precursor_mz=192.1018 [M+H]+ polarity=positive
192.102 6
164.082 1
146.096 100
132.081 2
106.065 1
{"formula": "C11H13NO2", "fragments": "146.096 C10H12N+", "smiles": "O=C(O)C1CCCN1c1ccccc1", "instrument": "Orbitrap ID-X", "collision_energy": "30% (normalized)"}
